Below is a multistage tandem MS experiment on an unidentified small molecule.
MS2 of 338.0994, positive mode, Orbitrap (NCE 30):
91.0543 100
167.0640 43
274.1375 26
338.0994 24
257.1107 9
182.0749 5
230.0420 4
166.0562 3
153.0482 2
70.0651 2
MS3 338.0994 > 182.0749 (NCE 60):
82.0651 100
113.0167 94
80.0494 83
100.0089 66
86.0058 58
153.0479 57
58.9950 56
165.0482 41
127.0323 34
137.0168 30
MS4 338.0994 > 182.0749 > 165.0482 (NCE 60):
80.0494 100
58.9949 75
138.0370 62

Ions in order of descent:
C15H20N3O2S2+ -(C7H8O2S)-> C8H12N3S+ -(H3N)-> C8H9N2S+
What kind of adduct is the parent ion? [M+H]+
Formula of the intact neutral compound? C15H19N3O2S2
Q: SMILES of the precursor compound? O=S(=O)(Cc1ccccc1)NCC1CCCN1c1nccs1
